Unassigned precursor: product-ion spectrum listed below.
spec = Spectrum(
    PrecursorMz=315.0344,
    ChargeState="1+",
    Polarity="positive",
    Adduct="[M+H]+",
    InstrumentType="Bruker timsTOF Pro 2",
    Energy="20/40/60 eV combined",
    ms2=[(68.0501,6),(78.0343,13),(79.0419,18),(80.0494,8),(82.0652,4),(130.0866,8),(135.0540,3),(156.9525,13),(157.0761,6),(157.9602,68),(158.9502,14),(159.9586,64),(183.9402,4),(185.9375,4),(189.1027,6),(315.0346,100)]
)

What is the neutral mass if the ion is [M+H]+? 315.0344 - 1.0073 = 314.0271 Da.
Elemental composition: C12H15BrN2O3, +1.7 ppm, RDBE 6.
Here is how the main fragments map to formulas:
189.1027 C11H13N2O+, loss of CH3BrO2
157.9602 C5H5BrN+, loss of C7H11NO3
157.0761 C10H9N2+, loss of C2H7BrO3
156.9525 C5H4BrN+, loss of C7H12NO3
130.0866 C6H12NO2+, loss of C6H4BrNO
80.0494 C5H6N+, loss of C7H10BrNO3
79.0419 C5H5N+, loss of C7H11BrNO3
78.0343 C5H4N+, loss of C7H12BrNO3
68.0501 C4H6N+, loss of C8H10BrNO3
Putative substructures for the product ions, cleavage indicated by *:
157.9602 *c1ccncc1Br
156.9525 *c1ccncc1Br
130.0866 *N1CC(OC)CC1CO
80.0494 *c1ccncc1*
Annotation: O(C)C1CC(CO)N(C(=O)c2ccncc2Br)C1, C12H15BrN2O3
